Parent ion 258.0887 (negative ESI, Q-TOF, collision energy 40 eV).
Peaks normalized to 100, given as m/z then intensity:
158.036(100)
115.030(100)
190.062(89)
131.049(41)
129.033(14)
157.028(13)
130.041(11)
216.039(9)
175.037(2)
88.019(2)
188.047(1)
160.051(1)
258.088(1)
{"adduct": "[M-H]-", "formula": "C13H13N3O3", "smiles": "COC(=O)c1cccc2[nH]c(NC(=O)C3CC3)nc12"}
